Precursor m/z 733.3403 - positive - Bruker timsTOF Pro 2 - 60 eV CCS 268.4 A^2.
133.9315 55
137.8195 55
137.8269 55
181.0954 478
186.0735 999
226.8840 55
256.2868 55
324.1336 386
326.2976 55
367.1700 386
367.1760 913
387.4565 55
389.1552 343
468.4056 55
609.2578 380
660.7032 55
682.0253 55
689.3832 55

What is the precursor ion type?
[2M+H]+
Formula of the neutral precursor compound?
C18H21F3N4O
